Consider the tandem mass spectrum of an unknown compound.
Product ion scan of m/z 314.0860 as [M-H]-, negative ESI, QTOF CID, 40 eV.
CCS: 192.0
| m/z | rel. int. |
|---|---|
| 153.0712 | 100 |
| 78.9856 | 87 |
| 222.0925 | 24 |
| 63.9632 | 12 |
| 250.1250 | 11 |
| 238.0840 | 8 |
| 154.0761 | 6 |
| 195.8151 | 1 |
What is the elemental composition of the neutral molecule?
C17H17NO3S
Output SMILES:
O=C(NC1CCS(=O)(=O)C1)c1ccc(-c2ccccc2)cc1
